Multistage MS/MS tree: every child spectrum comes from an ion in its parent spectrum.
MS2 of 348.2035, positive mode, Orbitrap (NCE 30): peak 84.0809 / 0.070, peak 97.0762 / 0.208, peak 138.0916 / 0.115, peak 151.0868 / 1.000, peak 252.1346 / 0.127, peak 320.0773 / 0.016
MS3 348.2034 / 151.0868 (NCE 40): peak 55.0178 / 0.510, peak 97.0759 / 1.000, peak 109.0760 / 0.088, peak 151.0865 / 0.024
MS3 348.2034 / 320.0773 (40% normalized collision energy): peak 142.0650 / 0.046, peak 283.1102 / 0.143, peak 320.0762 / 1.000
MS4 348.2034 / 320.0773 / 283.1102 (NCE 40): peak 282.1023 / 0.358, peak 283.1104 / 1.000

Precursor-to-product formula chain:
C17H26N5O3+, minus C9H15N3O2 gives C8H11N2O+
C17H26N5O3+, minus CH16 gives C16H10N5O3+
Q: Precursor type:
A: [M+H]+
Q: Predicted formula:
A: C17H25N5O3
Q: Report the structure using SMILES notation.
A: Cc1cc(C)nn1CCC(=O)N1CCCC(OCc2nc(C)no2)C1
Q: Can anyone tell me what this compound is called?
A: 3-(3,5-DIMETHYL-1H-PYRAZOL-1-YL)-1-{3-[(3-METHYL-1,2,4-OXADIAZOL-5-YL)METHOXY]PIPERIDIN-1-YL}PROPAN-1-ONE
